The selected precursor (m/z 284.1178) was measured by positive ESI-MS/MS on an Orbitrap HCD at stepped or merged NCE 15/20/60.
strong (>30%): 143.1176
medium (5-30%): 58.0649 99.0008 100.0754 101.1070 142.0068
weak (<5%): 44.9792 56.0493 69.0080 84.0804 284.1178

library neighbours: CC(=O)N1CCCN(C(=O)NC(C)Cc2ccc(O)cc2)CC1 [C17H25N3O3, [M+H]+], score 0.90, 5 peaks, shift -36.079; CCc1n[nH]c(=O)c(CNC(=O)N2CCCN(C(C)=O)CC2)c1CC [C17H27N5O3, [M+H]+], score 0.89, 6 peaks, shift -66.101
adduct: [M+H]+
formula: C11H17N5O2S
groups: amide; urea
smiles: CC(=O)N1CCCN(C(=O)Nc2nnc(C)s2)CC1
